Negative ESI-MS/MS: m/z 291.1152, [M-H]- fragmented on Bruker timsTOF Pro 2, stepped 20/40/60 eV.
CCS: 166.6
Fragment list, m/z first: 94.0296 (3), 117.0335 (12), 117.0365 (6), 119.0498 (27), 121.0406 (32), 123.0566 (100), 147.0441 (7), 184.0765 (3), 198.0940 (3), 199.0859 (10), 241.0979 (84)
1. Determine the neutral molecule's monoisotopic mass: 292.1223
2. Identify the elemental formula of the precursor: C15H16FN2O3-
3. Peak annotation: 241.0979 C14H13N2O2-; 199.0859 C12H11N2O-; 123.0566 C6H7N2O-; 121.0406 C6H5N2O-; 119.0498 C8H7O-; 117.0335 C8H5O-
4. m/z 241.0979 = C14H13N2O2-
5. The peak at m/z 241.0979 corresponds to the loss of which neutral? CH3FO
6. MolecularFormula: C15H17FN2O3
7. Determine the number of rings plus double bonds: 8
8. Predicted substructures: amide; lactam; benzene ring; aryl fluoride
9. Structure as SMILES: O=C1CC(C(=O)NC2(c3ccccc3F)COC2)CCN1
10. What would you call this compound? N-[3-(2-fluorophenyl)oxetan-3-yl]-2-oxopiperidine-4-carboxamide
